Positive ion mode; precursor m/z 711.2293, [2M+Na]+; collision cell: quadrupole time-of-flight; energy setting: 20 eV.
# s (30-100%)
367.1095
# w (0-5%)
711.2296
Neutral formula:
C18H20N2O3S
